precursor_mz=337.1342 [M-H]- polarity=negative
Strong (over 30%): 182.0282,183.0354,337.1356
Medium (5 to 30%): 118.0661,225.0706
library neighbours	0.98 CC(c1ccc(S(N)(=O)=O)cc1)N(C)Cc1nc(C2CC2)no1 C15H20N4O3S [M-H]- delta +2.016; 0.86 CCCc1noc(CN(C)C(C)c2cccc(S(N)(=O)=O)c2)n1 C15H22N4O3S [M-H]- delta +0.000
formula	C15H22N4O3S
fragments	225.0706 C10H13N2O2S-, 182.0282 C8H8NO2S-
smiles	CCCc1noc(CN(C)C(C)c2ccc(S(N)(=O)=O)cc2)n1
name	4-(1-{methyl[(3-propyl-1,2,4-oxadiazol-5-yl)methyl]amino}ethyl)benzene-1-sulfonamide
instrument	Bruker timsTOF Pro 2
collision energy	20/40/60 eV combined
ccs	186.0
